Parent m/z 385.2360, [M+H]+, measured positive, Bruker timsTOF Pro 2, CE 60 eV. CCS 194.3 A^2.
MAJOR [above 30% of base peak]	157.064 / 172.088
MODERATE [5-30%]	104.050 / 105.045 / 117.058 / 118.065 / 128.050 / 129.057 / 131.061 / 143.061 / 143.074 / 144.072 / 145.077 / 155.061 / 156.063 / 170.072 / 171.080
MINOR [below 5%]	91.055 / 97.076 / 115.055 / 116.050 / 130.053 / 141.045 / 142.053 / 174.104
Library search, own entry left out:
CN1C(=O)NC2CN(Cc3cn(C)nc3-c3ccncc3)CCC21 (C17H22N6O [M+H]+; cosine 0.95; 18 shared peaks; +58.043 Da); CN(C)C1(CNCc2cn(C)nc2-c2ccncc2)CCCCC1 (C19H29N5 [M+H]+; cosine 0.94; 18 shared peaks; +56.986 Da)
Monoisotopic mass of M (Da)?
384.2274
Candidate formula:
C20H28N6O2
Can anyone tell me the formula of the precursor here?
C20H29N6O2+
Deduced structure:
Cn1cc(CN2CCN(CC(=O)N3CCOCC3)CC2)c(-c2ccncc2)n1
